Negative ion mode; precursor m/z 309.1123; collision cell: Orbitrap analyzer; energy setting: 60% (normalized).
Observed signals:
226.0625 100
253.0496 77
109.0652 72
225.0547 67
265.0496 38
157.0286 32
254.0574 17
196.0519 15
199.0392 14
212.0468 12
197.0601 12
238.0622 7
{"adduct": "[M-H]-", "neutral_losses": "C4H8 (butene) to 253.0496", "formula": "C19H18O4", "rdbe": "11", "smiles": "CC(C)=CCc1c(O)cc(-c2cc3ccc(O)cc3o2)cc1O", "name": "Moracin C", "main_genus": "Morus"}
